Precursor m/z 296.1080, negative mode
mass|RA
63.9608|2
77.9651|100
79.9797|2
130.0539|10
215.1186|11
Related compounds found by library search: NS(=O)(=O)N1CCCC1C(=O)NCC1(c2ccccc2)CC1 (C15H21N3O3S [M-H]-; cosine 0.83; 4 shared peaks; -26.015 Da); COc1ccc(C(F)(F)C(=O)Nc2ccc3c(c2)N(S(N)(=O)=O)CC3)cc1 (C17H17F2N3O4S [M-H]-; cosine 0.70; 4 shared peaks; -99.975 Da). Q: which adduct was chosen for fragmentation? [M-H]-. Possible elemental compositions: C13H19N3O3S (+1.9 ppm), C8H20ClN7OS (+4.8 ppm), C14H12FN7 (+4.9 ppm); 31 CHNOPSFCl formulas within 10 ppm. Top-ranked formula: C13H19N3O3S. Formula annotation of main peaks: 215.1186 C13H15N2O-, 130.0539 C8H6N2-, 77.9651 NO2S-. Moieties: amide, aniline nitrogen, sulfonamide, benzene ring. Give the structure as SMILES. c1(NC(=O)C(C)(C)C)ccc2c(c1)N(S(N)(=O)=O)CC2. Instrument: Bruker timsTOF Pro 2. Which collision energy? 60 eV. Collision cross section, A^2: 179.3.
